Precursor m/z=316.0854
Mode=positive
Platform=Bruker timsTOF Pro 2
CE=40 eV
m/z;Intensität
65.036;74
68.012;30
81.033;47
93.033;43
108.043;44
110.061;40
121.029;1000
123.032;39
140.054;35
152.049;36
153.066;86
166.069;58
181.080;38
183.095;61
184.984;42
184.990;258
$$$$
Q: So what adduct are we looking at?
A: [M+H]+
Q: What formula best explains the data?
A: C13H17NO6S
Q: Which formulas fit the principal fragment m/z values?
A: 184.990 C7H5O4S+, 121.029 C7H5O2+, 110.061 C6H8NO+, 93.033 C6H5O+, 81.033 C5H5O+
Q: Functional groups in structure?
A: carboxylic acid, sulfonamide, benzene ring
Q: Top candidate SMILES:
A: CC(C)CC(NS(=O)(=O)c1cccc2c1OCO2)C(=O)O
